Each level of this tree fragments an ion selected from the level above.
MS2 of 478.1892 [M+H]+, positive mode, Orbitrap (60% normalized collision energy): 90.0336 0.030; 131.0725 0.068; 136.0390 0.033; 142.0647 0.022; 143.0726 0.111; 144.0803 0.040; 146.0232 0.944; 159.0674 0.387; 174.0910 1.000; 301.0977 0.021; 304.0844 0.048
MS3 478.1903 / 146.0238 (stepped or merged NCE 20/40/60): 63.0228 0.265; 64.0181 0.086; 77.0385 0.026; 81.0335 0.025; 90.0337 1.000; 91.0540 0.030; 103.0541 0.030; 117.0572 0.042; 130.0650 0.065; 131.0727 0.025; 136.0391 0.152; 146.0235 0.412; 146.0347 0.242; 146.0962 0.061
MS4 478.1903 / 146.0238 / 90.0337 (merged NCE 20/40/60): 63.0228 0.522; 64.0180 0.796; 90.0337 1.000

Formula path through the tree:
C25H28N5O3S+, minus C17H24N4OS gives C8H4NO2+, minus C2O2 gives C6H4N+
Which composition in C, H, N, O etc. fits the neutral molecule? C25H27N5O3S. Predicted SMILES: COc1ccc2[nH]cc(CCNC(=O)c3cccc(NC(=O)c4nnc(CC(C)C)s4)c3)c2c1. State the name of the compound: N-(3-{[2-(5-METHOXY-1H-INDOL-3-YL)ETHYL]CARBAMOYL}PHENYL)-5-(2-METHYLPROPYL)-1,3,4-THIADIAZOLE-2-CARBOXAMIDE.
